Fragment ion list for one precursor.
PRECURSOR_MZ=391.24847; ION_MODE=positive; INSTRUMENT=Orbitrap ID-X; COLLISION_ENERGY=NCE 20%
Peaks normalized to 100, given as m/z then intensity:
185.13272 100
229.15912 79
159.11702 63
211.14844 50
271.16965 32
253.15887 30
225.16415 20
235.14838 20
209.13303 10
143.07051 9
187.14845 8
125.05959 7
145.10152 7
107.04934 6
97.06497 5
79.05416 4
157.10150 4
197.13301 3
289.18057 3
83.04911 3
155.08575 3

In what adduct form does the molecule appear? [M+H-H2O]+. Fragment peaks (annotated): 271.16965 C18H23O2+, 229.15912 C16H21O+, 211.14844 C16H19+, 185.13272 C14H17+, 159.11702 C12H15+. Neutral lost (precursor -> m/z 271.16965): C5H12O3. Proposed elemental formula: C23H36O6. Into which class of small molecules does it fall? Organic acids and derivatives > Hydroxy acids and derivatives > Medium-chain hydroxy acids and derivatives. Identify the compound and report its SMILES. CCC(C)C(=O)OC1CCC=C2C=CC(C)C(CCC(O)CC(O)CC(=O)O)C21. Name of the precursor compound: Mevinic acid. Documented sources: Penicillium javanicum, Penicillium citrinum.
